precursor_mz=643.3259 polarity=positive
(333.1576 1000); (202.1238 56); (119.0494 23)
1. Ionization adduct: [2M+Na]+
2. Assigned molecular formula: C19H22N2O2
3. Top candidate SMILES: Cc1ccc(C2CCCCN2C(=O)c2cc(C3CC3)on2)cc1
4. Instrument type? Bruker timsTOF Pro 2
5. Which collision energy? 40 eV
6. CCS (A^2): 272.8
